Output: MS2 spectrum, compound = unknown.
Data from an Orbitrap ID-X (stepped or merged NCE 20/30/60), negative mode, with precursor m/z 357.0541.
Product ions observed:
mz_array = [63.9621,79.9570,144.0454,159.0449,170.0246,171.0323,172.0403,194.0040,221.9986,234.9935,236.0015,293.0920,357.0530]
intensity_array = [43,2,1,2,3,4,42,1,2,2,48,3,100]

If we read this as [M-H]-, the neutral should be 357.0541 + 1.0073 = 358.0614 Da.
Against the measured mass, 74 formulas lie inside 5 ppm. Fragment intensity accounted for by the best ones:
C11H15N6O4PS +0.2 ppm, 98%
C12H15ClN6O3S -0.3 ppm, 98%
C11H12F5N4O2P -1.2 ppm, 68%
C10H11FN8O4S +1.6 ppm, 97%
C17H14N2O5S -2.7 ppm, 99%
Fragment-based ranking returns C17H14N2O5S; error = -2.7 ppm, RDBE = 12.
Working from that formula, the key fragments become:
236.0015 C10H6NO4S-, loss of C7H7NO
63.9621 O2S-, loss of C17H13N2O3
Which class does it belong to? Benzenoids > Naphthalenes > Naphthalene sulfonic acids and derivatives
Pretty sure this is Calmagite, C17H14N2O5S, SMILES Cc1ccc(O)c(N=Nc2c(O)cc(S(=O)(=O)O)c3ccccc23)c1.
